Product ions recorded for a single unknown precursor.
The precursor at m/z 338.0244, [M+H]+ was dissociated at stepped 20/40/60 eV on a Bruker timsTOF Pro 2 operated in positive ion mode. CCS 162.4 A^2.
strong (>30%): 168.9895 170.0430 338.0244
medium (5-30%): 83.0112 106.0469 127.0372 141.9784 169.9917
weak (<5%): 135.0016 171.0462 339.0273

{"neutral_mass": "337.0167", "formula": "C11H10F3N3O2S2", "rdbe": "7", "name": "2,2,2-trifluoroethyl N-(2-{thieno[3,2-d]pyrimidin-4-ylsulfanyl}ethyl)carbamate", "smiles": "O=C(NCCSc1ncnc2ccsc12)OCC(F)(F)F"}
